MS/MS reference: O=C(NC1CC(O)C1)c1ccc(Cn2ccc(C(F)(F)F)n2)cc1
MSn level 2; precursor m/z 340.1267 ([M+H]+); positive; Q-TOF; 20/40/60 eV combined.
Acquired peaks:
intense, > 30 %: 106.0656 [C7H8N+] / 132.0814 / 134.0605 [C8H8NO+] / 204.1025 [C12H14NO2+] / 253.0595 [C12H8F3N2O+] / 340.1276 [C16H17F3N3O2+]
moderate, 5–30 %: 89.0390 [C7H5+] / 105.0703
Collision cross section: 187.4
